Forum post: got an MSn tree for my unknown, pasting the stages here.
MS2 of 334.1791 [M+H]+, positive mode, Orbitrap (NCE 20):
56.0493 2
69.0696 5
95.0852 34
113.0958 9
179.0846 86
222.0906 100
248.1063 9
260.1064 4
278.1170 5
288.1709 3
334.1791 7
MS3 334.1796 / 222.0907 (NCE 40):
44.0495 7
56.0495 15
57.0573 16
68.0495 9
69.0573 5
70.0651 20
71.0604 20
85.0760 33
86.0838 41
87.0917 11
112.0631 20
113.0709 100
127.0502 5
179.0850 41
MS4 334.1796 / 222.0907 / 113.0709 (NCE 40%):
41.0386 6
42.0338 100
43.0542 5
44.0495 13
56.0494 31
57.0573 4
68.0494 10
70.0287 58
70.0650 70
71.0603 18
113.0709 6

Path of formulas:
C14H28N3O4S+, minus C7H12O gives C7H16N3O3S+, minus C2H7NO2S gives C5H9N2O+
Which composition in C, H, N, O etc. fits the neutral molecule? C14H27N3O4S. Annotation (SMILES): CCS(=O)(=O)N1CCN(C(=O)NC2CCOC(C)(C)C2)CC1.
